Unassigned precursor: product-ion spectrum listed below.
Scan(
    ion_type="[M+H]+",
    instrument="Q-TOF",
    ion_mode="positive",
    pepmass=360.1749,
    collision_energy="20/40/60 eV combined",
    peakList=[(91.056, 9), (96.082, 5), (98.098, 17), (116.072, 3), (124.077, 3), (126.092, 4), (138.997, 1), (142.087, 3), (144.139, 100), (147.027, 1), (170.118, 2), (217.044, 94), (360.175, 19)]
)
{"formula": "C19H25N3O2S", "smiles": "C1CCC(COCC)CN1C(=O)Nc1ncc(Cc2ccccc2)s1"}
